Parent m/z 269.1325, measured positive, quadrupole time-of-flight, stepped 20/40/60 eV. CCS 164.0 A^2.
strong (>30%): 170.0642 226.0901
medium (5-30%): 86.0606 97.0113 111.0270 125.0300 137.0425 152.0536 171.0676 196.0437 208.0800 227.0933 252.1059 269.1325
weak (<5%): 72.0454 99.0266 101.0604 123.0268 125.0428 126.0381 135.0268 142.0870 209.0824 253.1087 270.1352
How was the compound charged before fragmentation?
[M+H]+
Formulas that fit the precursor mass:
C13H20N2O2S (+2.5 ppm), C12H22ClFO3 (+4.0 ppm), C11H22FO4P (+4.7 ppm), C8H21ClN6S (+5.7 ppm), C15H21ClO2 (+8.3 ppm); 18 CHNOPSFCl formulas within 10 ppm
Anyone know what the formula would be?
C13H20N2O2S
Q: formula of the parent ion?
C13H21N2O2S+
What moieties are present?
amide; primary amine; morpholine; thiophene
Structural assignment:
CC(N)C(C)C(=O)N1CCOC(c2cccs2)C1
